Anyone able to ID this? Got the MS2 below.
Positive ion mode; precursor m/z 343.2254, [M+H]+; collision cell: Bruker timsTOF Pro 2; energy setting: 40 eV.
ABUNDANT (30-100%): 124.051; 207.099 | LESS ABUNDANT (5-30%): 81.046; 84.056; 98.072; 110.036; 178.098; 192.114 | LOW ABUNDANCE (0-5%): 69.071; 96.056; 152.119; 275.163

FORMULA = C18H26N6O
SMILES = Cc1c(NC(=O)Nc2cnn(C(C)C3CC3)c2)cnn1C1CCCC1
NAME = 1-(1-cyclopentyl-5-methyl-1H-pyrazol-4-yl)-3-[1-(1-cyclopropylethyl)-1H-pyrazol-4-yl]urea
